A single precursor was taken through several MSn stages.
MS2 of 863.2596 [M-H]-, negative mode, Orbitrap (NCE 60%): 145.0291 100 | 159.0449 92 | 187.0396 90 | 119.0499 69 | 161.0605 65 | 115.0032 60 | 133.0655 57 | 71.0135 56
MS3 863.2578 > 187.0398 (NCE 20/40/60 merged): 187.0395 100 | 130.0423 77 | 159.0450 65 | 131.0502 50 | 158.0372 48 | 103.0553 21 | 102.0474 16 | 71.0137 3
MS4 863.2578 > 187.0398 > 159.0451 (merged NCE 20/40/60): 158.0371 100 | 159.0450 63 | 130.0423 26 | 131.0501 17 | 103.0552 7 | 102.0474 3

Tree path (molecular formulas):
C40H47O21- -(C29H40O18)-> C11H7O3- -(CO)-> C10H7O2-
Which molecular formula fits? C40H48O21. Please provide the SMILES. CC(C)CC1(C(=O)OCc2ccc(OC3OC(CO)C(O)C(O)C3O)cc2)CC(=O)OC(C(=O)O)CC(=O)OCC2OC(O1)C(OC(=O)C=Cc1ccc(O)cc1)C(O)C2O.
